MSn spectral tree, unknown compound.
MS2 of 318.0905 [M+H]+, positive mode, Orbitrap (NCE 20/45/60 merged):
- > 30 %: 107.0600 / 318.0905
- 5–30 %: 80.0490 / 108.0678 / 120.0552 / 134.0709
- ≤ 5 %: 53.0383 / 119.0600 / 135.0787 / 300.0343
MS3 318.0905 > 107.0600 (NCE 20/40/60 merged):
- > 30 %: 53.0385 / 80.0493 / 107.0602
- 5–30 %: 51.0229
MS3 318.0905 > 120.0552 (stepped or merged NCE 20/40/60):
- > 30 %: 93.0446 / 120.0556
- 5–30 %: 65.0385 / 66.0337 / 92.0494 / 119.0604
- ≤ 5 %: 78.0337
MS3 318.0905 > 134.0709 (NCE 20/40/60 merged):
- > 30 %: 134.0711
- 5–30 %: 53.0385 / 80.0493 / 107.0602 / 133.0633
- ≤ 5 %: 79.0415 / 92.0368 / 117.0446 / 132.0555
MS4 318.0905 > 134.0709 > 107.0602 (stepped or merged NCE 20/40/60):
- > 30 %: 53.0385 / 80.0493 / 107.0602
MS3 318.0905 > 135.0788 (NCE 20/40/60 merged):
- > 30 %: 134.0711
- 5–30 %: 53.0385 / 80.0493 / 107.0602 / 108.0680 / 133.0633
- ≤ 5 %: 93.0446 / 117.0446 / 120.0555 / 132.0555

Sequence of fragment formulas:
C15H16N3O3S+ -(C9H9NO3S)-> C6H7N2+
C15H16N3O3S+ -(C9H10O3S)-> C6H6N3+
C15H16N3O3S+ -(C8H8O3S)-> C7H8N3+ -(CHN)-> C6H7N2+
C15H16N3O3S+ -(C8H7O3S)-> C7H9N3+
formula: C15H15N3O3S
smiles: CC(=O)c1ccc(S(=O)(=O)N2CCc3ncncc3C2)cc1
